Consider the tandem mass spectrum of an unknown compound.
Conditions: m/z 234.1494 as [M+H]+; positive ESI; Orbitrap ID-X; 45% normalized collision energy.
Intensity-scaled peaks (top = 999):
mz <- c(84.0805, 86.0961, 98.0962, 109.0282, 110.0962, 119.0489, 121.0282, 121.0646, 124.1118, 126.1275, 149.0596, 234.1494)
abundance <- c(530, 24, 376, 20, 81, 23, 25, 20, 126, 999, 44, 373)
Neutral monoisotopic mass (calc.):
233.1416
Molecular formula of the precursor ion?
C14H20NO2+
Key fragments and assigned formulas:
126.1275 C8H16N+, 124.1118 C8H14N+, 110.0962 C7H12N+, 98.0962 C6H12N+, 84.0805 C5H10N+
Which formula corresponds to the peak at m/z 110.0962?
C7H12N+
What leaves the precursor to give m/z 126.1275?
C6H4O2
Which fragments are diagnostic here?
84.0805 = tetrahydropyridinium (piperidine type)
Neutral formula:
C14H19NO2
Unsaturation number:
6
Ontology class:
Benzo-1,4-dioxanes
Functional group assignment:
tertiary amine; benzene ring; piperidine
Which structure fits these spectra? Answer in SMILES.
c1ccc2c(c1)OCC(CN1CCCCC1)O2
Common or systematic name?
Piperoxan
